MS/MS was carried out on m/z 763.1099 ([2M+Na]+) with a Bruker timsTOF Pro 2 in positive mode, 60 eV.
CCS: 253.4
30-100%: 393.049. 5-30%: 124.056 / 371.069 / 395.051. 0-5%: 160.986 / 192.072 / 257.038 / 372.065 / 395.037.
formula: C16H13F3N2O3S
rdbe: 10
smiles: O=C1C(NS(=O)(=O)c2c(F)cccc2F)CCN1c1ccccc1F
